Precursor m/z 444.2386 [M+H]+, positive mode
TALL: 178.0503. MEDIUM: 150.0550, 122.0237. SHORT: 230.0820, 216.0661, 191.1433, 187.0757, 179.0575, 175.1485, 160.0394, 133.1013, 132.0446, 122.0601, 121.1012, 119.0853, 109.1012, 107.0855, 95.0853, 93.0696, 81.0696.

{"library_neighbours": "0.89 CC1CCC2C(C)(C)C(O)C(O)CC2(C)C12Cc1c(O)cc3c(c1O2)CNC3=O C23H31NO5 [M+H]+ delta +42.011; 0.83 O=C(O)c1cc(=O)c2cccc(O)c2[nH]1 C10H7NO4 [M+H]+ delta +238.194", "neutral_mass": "443.2308", "formula": "C25H33NO6", "fragments": "178.0503 C9H8NO3+, 160.0394 C9H6NO2+, 150.0550 C8H8NO2+, 122.0237 C6H4NO2+", "smiles": "CC(=O)OC1CC2(C)C(CCC(C)C23Cc2c(O)cc4c(c2O3)CNC4=O)C(C)(C)C1O", "name": "Stachyin A", "instrument": "Orbitrap ID-X", "collision_energy": "NCE 60%"}
